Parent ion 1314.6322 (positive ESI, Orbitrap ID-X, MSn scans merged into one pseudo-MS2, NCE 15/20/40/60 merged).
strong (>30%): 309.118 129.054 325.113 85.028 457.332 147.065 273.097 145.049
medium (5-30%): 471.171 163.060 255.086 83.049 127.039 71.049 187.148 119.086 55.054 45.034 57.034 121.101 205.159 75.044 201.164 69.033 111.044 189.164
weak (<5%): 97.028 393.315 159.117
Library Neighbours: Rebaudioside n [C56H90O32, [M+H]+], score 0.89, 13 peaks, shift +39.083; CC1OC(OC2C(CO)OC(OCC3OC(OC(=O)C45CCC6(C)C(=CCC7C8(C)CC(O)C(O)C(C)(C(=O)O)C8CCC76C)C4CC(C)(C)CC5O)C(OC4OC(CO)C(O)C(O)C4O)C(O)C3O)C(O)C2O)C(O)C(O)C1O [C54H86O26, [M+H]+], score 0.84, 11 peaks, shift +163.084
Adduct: [M+NH4]+
Formula: C60H96O30
Fragments: 325.113 C12H21O10+; 309.118 C12H21O9+; 273.097 C12H17O7+; 163.060 C6H11O5+; 147.065 C6H11O4+; 145.049 C6H9O4+; 129.054 C6H9O3+; 85.028 C4H5O2+
Class: Lipids and lipid-like molecules > Prenol lipids > Terpene glycosides
Smiles: CC1OC(OC2C(CO)OC(OCC3OC(OC(=O)C45CCC(C)(C)CC4C4=CCC6C7(C)CC(O)C(OC8OC(CO)C(O)C(O)C8O)C(C)(C(=O)O)C7CCC6(C)C4(C)CC5)C(OC4OC(CO)C(O)C(O)C4O)C(O)C3O)C(O)C2O)C(O)C(O)C1O
